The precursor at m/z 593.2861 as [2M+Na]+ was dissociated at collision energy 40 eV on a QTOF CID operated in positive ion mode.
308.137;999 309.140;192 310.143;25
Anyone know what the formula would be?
C16H19N3O2
